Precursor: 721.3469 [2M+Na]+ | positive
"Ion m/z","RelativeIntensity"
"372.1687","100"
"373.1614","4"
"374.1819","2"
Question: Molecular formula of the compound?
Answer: C21H23N3O2
Question: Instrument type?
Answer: Bruker timsTOF Pro 2
Question: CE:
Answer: 20 eV
Question: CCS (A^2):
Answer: 267.4
